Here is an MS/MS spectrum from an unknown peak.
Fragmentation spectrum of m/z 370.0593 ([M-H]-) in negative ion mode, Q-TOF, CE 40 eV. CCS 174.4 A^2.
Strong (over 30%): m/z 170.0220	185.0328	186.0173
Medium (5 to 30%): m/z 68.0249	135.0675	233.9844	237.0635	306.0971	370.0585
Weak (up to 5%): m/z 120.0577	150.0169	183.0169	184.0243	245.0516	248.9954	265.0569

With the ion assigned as [M-H]-, the free molecule has mass 370.0593 + 1.0073 = 371.0666.
Candidates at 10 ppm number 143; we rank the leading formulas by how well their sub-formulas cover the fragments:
C14H12F3N5O2S +0.5 ppm, 100%
C15H16F2N3O2PS -0.8 ppm, 100%
C16H18FNO4S2 +1.2 ppm, 100%
C15H17NO8S -2.5 ppm, 100%
C11H13F4N5O3S -2.6 ppm, 100%
Spectrum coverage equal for C14H12F3N5O2S and C15H17NO8S. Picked C14H12F3N5O2S, +0.5 ppm, RDBE 10.
Key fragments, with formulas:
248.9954 C8H4F3N2O2S-, loss of C6H7N3
233.9844 C8H3F3NO2S-, loss of C6H8N4
170.0220 C8H3F3N-, loss of C6H8N4O2S
135.0675 C6H7N4-, loss of C8H4F3NO2S
68.0249 C2H2N3-, loss of C12H9F3N2O2S
Candidate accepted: N#Cc1ccc(S(=O)(=O)NC2CCCn3ncnc32)cc1C(F)(F)F, C14H12F3N5O2S.
